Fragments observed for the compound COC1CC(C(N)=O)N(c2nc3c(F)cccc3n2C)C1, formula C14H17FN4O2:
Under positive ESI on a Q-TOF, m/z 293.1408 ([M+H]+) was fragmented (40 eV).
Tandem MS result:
Peak	M/Z	height	ion
1	149.0512	3	C8H6FN2+
2	165.0789	4
3	176.0637	2	C9H7FN3+
4	178.0878	2
5	189.0815	2	C11H10FN2+
6	190.0781	7	C10H9FN3+
7	201.0701	13
8	203.0850	3
9	204.0933	8	C11H11FN3+
10	216.0937	100	C12H11FN3+
11	218.1092	3	C12H13FN3+
12	248.1197	35	C13H15FN3O+
